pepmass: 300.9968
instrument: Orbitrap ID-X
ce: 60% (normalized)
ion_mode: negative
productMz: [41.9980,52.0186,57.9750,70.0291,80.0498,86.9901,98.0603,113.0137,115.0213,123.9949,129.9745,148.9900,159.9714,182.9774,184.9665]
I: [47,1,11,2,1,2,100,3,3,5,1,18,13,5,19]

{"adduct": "[M-H]-", "formula": "C12H12Cl2N2OS", "smiles": "C1CCC1C(=O)NC(=S)Nc1ccc(Cl)cc1Cl", "name": "N-[(2,4-dichlorophenyl)carbamothioyl]cyclobutanecarboxamide"}
